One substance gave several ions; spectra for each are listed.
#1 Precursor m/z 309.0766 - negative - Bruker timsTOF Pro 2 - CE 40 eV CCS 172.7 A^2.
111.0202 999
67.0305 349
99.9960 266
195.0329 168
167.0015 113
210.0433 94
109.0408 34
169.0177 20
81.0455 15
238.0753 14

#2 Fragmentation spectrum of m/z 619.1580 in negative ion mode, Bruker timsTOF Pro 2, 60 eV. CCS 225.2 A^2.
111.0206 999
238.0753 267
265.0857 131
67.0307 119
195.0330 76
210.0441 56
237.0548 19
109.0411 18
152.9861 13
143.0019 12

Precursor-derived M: 310.0839 from 309.0766 as [M-H]-, 310.0826 from 619.1580 as [2M-H]-.
Which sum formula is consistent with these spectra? C13H15ClN4O3
Assigned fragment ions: from the [M-H]- precursor, 167.0015 C7H4ClN2O-; 111.0202 C4H3N2O2-; 109.0408 C5H5N2O-; 99.9960 C4H3ClN-; 67.0305 C3H3N2-
What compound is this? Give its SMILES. CCn1cc(Cl)cc1C(=O)NCCn1cnc(C(=O)O)c1
What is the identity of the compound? 1-{2-[(4-chloro-1-ethyl-1H-pyrrol-2-yl)formamido]ethyl}-1H-imidazole-4-carboxylic acid
